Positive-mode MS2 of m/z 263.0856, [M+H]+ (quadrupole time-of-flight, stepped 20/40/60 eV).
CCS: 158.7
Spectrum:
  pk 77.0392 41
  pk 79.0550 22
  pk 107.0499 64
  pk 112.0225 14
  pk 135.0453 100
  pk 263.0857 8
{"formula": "C13H14N2O2S", "name": "2-cyclopropyl-N-[(1S)-1-(1,3-thiazol-2-yl)ethyl]furan-3-carboxamide", "smiles": "C(=O)(NC(C)c1nccs1)c1ccoc1C1CC1"}
